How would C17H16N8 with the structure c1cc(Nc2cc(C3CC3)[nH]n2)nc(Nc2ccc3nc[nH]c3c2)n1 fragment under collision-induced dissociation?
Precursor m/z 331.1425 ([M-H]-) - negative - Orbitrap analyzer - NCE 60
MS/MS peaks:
mz,intensity,formula
65.0142,32,C3HN2-
67.0298,41,C3H3N2-
142.0412,57,
146.0720,30,
147.0674,70,
156.0440,125,C8H4N4-
157.0519,999,C8H5N4-
263.1062,40,
